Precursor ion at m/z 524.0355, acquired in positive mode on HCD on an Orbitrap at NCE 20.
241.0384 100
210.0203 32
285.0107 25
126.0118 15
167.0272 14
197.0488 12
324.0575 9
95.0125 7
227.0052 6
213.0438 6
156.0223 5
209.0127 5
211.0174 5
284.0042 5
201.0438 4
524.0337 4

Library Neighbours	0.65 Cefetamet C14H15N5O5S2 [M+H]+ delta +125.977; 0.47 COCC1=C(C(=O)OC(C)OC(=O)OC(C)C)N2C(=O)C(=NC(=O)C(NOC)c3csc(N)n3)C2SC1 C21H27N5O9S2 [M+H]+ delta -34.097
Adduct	[M+H]+
Formula	C19H17N5O7S3
Fragments	285.0107 C9H9N4O3S2+, 227.0052 C7H7N4OS2+, 211.0174 C8H7N2O3S+, 209.0127 C7H5N4O2S+, 167.0272 C7H7N2OS+, 156.0223 C5H6N3OS+, 126.0118 C4H4N3S+, 95.0125 C5H3O2+
Rdbe	14
Smiles	CON=C(C(=O)NC1C(=O)N2C(C(=O)O)=C(CSC(=O)c3ccco3)CSC12)c1csc(N)n1
Name	Ceftiofur
